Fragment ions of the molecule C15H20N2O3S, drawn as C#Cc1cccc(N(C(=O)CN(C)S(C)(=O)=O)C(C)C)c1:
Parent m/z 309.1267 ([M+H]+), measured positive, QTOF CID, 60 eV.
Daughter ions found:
  75.024: 24 [C6H3+]
  78.986: 77 [CH3O2S+]
  91.055: 86
  101.039: 100 [C8H5+]
  103.055: 16 [C8H7+]
  117.058: 64 [C8H7N+]
  118.066: 57 [C8H8N+]
  122.028: 50 [C3H8NO2S+]
  128.051: 30 [C9H6N+]
  130.065: 17 [C9H8N+]
  144.082: 15 [C10H10N+]
  146.061: 25 [C9H8NO+]
Collision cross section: 170.1
